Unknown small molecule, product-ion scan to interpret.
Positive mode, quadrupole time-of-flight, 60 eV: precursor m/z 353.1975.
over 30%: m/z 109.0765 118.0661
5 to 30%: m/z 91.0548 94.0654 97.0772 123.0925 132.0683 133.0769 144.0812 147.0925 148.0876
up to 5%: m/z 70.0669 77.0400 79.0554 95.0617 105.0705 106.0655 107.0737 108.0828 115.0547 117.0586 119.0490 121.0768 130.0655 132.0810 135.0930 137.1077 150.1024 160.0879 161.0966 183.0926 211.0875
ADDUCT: [M+H]+
FORMULA: C20H24N4O2
SMILES: C1CC(NCc2cc(-c3ccc(C)cc3)no2)C(c2cnn(C)c2C)O1
